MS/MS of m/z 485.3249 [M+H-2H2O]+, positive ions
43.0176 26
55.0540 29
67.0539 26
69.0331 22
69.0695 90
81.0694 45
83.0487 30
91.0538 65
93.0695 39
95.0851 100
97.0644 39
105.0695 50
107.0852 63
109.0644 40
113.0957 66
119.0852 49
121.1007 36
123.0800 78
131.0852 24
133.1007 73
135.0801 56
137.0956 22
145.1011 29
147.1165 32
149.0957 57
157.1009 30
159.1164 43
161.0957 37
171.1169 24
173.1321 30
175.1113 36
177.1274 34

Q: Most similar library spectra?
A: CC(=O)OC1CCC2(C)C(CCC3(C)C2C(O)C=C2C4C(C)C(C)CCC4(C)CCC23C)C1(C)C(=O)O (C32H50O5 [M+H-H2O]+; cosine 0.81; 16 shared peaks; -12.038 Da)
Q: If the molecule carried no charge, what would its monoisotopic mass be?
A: 520.3400
Q: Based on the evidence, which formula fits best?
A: C30H48O7
Q: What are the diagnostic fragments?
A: 69.0695 = prenyl cation
Q: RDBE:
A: 7
Q: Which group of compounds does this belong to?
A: Lipids and lipid-like molecules > Steroids and steroid derivatives
Q: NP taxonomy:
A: Terpenoids; Triterpenoids
Q: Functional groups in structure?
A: ketone; alcohol; steroid-type tetracycle
Q: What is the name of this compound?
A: Cucurbitacin IIb
Q: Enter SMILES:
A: CC(C)(O)CCC(=O)C(C)(O)C1C(O)CC2(C)C3CC=C4C(CC(O)C(O)C4(C)C)C3(C)C(=O)CC12C
Q: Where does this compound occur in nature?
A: Hemsleya pengxianensis, Hemsleya macrosperma, Hemsleya graciliflora, Hemsleya dolichocarpa, among others
Q: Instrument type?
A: Orbitrap ID-X
Q: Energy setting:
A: NCE 60
